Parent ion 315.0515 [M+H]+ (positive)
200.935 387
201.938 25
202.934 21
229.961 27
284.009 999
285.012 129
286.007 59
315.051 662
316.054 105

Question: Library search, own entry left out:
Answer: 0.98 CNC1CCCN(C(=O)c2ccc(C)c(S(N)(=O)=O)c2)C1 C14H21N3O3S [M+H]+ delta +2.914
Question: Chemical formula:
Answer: C13H16BrFN2O
Question: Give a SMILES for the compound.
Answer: CNC1CCCN(C(=O)c2cc(Br)ccc2F)C1
Question: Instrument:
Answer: Bruker timsTOF Pro 2
Question: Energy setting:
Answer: 20 eV
